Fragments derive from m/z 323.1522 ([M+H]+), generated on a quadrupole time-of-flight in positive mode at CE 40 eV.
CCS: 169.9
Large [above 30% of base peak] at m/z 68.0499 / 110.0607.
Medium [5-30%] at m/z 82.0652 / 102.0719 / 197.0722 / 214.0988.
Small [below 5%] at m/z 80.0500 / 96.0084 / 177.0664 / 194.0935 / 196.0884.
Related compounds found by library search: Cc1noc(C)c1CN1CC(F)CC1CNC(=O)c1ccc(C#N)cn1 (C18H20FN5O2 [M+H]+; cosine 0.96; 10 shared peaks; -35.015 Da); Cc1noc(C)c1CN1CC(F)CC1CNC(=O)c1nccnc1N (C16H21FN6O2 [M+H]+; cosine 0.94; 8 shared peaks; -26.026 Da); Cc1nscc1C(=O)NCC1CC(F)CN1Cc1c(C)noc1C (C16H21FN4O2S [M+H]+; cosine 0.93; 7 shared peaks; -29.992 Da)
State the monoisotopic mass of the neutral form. 322.1441
What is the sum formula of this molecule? C15H19FN4O3
Precursor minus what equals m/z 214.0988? C6H7NO
rdbe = 8
Can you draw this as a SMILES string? C1C(F)CN(Cc2c(C)noc2C)C1CNC(=O)c1ccon1
